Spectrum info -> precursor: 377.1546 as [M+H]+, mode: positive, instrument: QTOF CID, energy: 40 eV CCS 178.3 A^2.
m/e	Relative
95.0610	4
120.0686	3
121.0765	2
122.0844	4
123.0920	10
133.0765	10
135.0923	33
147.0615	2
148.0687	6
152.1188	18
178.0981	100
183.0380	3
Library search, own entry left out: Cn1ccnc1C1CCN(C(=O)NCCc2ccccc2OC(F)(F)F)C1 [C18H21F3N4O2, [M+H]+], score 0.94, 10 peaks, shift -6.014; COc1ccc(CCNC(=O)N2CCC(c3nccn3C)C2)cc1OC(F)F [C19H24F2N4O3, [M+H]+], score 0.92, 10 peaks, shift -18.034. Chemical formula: C19H22ClFN4O. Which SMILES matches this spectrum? Fc1ccc(C2(CNC(=O)N3CCC(c4nccn4C)C3)CC2)c(Cl)c1.
